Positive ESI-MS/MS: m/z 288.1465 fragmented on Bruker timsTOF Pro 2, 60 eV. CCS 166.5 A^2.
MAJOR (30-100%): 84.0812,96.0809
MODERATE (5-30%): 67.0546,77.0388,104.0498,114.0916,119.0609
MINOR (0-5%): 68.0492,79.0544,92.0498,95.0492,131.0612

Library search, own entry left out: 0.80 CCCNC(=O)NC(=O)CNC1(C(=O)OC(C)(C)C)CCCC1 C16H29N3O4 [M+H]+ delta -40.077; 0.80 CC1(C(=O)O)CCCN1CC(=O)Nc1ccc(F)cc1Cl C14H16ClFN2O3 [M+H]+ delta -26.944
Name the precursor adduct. [M+H]+
Chemical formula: C14H17N5O2
Major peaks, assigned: 114.0916 C6H12NO+, 104.0498 C7H6N+, 96.0809 C6H10N+, 84.0812 C5H10N+, 77.0388 C6H5+
Identify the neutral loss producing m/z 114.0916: C8H6N4O
Proposed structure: O=C(O)C1(NCc2nnnn2-c2ccccc2)CCCC1
